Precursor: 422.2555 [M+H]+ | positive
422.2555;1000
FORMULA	C24H31N5O2
RDBE	12
INSTRUMENT	Orbitrap ID-X
COLLISION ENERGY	NCE 20
